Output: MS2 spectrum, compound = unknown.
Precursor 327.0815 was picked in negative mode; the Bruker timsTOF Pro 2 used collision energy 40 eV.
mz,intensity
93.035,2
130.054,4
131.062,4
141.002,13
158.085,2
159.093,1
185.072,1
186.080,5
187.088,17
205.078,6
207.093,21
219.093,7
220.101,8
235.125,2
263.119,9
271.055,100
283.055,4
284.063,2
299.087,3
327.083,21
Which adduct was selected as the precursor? [M-H]-
What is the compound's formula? C17H16N2O3S
Molecular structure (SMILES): Cc1coc(-c2cc(NS(=O)(=O)c3ccccc3)ccc2C)n1
